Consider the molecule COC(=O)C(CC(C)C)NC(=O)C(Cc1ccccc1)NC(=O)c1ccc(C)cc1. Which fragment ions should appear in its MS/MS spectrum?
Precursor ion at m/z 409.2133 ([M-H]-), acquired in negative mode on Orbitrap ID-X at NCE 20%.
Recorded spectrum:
[242.1169, 100] C15H16NO2-
[134.0601, 95] C8H8NO-
[152.0504, 68]
[274.1430, 63] C16H20NO3-
[61.9876, 63]
[333.1951, 33] C22H25N2O-
[409.2110, 26] C24H29N2O4-
[377.1847, 12] C23H25N2O3-
